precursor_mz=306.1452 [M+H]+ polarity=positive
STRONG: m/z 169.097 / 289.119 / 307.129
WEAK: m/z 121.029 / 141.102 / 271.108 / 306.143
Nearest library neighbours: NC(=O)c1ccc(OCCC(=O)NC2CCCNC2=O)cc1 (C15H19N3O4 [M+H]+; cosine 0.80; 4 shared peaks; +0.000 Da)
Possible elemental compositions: C15H19N3O4 (+1.2 ppm), C12H23ClF3NO2 (+3.2 ppm), C18H18F3N (-4.0 ppm), C10H20ClN7O2 (+4.0 ppm); 15 CHNOPSFCl formulas within 5 ppm
Which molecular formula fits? C15H19N3O4
Interpreted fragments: 289.119 C15H17N2O4+; 169.097 C8H13N2O2+
Top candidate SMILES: CC1CCNC(=O)C1NC(=O)COc1ccc(C(N)=O)cc1
Which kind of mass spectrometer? Orbitrap ID-X
Energy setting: NCE 15
